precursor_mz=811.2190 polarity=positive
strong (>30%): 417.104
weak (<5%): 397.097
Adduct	[2M+Na]+
Formula	C19H17F3N2O4
Instrument	Bruker timsTOF Pro 2
Collision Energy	20/40/60 eV combined
Ccs	258.0
